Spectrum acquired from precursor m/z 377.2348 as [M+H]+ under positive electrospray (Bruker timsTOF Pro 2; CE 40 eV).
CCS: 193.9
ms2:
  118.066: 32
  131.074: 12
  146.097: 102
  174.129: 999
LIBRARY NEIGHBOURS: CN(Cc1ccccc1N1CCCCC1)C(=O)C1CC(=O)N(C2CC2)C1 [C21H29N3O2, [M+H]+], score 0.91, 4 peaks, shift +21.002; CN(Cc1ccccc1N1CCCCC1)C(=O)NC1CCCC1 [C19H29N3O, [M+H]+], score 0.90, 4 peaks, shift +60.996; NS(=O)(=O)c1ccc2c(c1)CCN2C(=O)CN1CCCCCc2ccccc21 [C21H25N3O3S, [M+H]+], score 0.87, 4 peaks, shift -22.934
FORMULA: C23H28N4O
FRAGMENTS: 174.129 C12H16N+; 146.097 C10H12N+; 118.066 C8H8N+
SMILES: C1CCCN(c2ccccc2CN(C)C(C)C(=O)Nc2cccc(C#N)c2)C1
